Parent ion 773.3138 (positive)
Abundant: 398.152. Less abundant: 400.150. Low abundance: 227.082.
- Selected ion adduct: [2M+Na]+
- Which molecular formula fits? C19H25N3O3S
- Rings/DBs: 9
- Compound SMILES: Cc1ccc2[nH]c(C(=O)NC3CCCN(S(=O)(=O)C4CC4)C3)cc2c1C
- MS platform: Bruker timsTOF Pro 2
- Which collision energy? 60 eV
- CCS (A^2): 281.0
